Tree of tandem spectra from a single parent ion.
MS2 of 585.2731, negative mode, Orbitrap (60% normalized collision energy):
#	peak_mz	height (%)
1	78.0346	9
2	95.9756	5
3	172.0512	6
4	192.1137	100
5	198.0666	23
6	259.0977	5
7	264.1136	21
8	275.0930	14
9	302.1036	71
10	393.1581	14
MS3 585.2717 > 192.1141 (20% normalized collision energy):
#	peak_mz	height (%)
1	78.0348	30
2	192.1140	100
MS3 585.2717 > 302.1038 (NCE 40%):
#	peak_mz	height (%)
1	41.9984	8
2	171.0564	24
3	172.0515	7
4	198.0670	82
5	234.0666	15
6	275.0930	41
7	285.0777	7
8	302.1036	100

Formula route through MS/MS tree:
C34H33N8O2- -(C24H19N5O)-> C10H14N3O-
C34H33N8O2- -(C17H21N3O)-> C17H12N5O-
Question: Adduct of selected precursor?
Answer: [M-H]-
Question: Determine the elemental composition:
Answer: C34H34N8O2
Question: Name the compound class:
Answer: Benzenoids > Benzene and substituted derivatives > Anilides
Question: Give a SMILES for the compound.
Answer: Cc1ccc(NC(=O)c2ccc(CN(CCN(C)C)C(=O)c3cccnc3)cc2)cc1Nc1nccc(-c2cccnc2)n1
Question: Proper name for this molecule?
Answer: PDGFRalpha kinase inhibitor 1
